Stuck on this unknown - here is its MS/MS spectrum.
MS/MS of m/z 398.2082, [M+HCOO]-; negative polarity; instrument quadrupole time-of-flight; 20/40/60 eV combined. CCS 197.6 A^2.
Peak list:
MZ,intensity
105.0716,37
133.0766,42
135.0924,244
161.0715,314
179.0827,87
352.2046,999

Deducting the [M+HCOO]- adduct from the precursor gives 398.2082 - 44.9982 = 353.2100 Da.
Neutral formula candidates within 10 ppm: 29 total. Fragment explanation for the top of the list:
C21H27N3O2 -0.9 ppm, 100%
C16H28ClN7 +1.5 ppm, 100%
C14H27N9S -2.9 ppm, 100%
C19H26F3N3 +6.0 ppm, 100%
C17H23N9 +6.7 ppm, 100%
Fragments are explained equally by C21H27N3O2 and C17H23N9; identified formula C21H27N3O2 (-0.9 ppm, RDBE 10).
Sub-formulas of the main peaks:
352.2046 C21H26N3O2-, loss of formic acid from the adduct (CH2O2)
179.0827 C9H11N2O2-, loss of C13H17NO2
161.0715 C9H9N2O-, loss of C13H19NO3
135.0924 C8H11N2-, loss of C14H17NO4
133.0766 C8H9N2-, loss of C14H19NO4
105.0716 C8H9-, loss of C14H19N3O4
For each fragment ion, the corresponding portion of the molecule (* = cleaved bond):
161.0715 *C(=O)Cc1n[nH]c2c1CCCC2
135.0924 *Cc1n[nH]c2c1CCCC2
133.0766 *Cc1n[nH]c2c1CCCC2
105.0716 *CCc1ccccc1
Candidate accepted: c1ccc(CCC2CN(C(=O)Cc3n[nH]c4c3CCCC4)CCO2)cc1, C21H27N3O2.
